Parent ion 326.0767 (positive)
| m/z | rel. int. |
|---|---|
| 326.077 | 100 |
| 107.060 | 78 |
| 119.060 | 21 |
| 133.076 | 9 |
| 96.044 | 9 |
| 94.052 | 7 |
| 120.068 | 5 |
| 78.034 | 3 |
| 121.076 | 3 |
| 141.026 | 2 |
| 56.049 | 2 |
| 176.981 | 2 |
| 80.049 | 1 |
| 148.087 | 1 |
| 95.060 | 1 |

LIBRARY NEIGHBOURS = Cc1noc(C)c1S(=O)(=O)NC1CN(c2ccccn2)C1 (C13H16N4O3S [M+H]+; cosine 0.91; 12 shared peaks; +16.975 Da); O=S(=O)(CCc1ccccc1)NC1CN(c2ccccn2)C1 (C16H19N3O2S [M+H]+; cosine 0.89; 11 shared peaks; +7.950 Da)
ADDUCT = [M+H]+
FORMULA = C14H13F2N3O2S
PRECURSOR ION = C14H14F2N3O2S+
GROUPS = sulfonamide; benzene ring; pyridine; aryl fluoride
NAME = 3,5-difluoro-N-[1-(pyridin-2-yl)azetidin-3-yl]benzene-1-sulfonamide
SMILES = O=S(=O)(NC1CN(c2ccccn2)C1)c1cc(F)cc(F)c1
INSTRUMENT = Orbitrap ID-X
COLLISION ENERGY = NCE 20/45/60 merged
